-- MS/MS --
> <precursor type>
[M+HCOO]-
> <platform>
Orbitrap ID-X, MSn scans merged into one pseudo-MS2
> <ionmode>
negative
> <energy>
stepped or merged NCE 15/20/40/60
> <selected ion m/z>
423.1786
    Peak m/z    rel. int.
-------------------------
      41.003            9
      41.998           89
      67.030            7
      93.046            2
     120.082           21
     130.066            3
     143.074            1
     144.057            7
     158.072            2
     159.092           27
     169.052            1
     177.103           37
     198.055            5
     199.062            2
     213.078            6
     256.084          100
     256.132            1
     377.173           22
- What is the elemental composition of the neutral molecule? C20H22N6O2
- Product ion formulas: 377.173 C20H21N6O2-, 256.084 C12H10N5O2-, 177.103 C10H13N2O-, 159.092 C10H11N2-, 41.998 CNO-
- Present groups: amide; urea; benzene ring; pyridine; imidazole
- Which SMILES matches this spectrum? N(C(=O)CNC(=O)NCc1ccnc(-n2ccnc2)c1)c1c(C)cccc1C
